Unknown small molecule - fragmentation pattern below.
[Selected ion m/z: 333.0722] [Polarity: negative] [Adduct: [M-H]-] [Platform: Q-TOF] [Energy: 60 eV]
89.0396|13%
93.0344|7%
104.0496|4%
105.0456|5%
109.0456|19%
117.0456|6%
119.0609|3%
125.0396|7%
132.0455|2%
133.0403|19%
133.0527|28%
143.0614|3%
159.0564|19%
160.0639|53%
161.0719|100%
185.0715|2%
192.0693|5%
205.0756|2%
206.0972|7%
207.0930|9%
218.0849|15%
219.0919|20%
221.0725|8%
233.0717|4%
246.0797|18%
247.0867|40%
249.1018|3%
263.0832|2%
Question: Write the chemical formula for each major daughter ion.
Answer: 161.0719 C9H9N2O-, 160.0639 C9H8N2O-, 133.0527 C8H7NO-
Question: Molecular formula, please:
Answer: C16H15FN2O3S
Question: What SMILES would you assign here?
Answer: Cc1ccc(S(=O)(=O)Nc2ccc3c(c2)CCC(=O)N3)c(F)c1
